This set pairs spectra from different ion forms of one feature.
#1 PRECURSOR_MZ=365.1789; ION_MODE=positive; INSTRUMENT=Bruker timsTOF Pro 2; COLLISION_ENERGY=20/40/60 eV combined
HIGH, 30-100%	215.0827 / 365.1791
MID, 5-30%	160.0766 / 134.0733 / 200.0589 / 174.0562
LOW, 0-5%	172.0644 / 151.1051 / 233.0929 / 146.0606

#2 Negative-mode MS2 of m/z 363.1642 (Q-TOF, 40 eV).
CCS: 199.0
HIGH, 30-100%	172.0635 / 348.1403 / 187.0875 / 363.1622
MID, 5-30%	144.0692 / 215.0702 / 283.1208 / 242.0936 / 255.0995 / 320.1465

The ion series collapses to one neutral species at 364.1716 from 365.1789 as [M+H]+; 364.1715 from 363.1642 as [M-H]-.
{"formula": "C18H22F2N4O2", "fragments": "from the [M-H]- precursor, 348.1403 C17H18F2N4O2-, 283.1208 C15H15N4O2-, 187.0875 C11H11N2O-, 172.0635 C10H8N2O-, 144.0692 C9H8N2-", "smiles": "COc1cccc(-c2nc(C(=O)NC3CCN(CC(F)F)C3)c(C)[nH]2)c1"}
